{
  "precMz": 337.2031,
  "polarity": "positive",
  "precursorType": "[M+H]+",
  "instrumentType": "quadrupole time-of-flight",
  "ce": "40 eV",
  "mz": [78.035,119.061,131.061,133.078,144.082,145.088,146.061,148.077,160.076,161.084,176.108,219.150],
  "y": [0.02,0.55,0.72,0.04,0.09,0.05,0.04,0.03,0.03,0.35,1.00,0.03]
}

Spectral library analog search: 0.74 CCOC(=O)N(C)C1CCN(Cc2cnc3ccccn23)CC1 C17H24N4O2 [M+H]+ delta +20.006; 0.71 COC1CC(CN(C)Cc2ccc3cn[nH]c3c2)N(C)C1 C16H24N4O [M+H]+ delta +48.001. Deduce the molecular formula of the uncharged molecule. C20H24N4O. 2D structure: COc1ccccc1NC1CCN(Cc2cnc3ccccn23)CC1.
